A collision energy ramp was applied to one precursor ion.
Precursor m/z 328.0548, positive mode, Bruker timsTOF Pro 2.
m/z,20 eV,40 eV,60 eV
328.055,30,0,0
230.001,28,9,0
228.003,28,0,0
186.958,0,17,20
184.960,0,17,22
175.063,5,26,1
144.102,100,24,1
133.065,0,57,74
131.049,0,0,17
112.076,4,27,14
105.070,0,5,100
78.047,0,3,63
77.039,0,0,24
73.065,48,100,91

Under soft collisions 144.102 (C7H14NO2+) leads; under hard collisions 105.070 (C8H9+) leads.
Adduct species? [M+H]+
What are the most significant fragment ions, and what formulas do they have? 228.003 C9H11BrNO+, 184.960 C7H6BrO+, 175.063 C10H9NO2+, 144.102 C7H14NO2+, 133.065 C9H9O+, 131.049 C9H7O+, 112.076 C6H10NO+, 105.070 C8H9+
Composition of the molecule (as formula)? C14H18BrNO3
Inferred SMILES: CCC(OC)C(=O)N1CCOc2ccc(Br)cc2C1
